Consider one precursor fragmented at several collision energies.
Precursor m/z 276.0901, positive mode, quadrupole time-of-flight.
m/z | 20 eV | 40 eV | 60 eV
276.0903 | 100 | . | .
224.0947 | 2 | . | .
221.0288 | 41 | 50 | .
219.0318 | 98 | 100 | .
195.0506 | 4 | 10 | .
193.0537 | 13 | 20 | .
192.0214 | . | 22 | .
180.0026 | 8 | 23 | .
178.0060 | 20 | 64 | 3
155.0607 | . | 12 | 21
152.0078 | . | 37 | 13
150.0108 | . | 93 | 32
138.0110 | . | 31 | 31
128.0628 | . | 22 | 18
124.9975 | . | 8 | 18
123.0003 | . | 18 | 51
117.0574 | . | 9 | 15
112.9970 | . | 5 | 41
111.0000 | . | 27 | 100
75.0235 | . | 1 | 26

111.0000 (C6H4Cl+) becomes the base peak at high energy, while 276.0903 (C14H15ClN3O+) holds that role at low energy.
ADDUCT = [M+H]+
FORMULA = C14H14ClN3O
SMILES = N(C(=O)c1cn(-c2ccc(Cl)cc2)nc1C)C1CC1
NAME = 1-(4-chlorophenyl)-N-cyclopropyl-3-methyl-1H-pyrazole-4-carboxamide
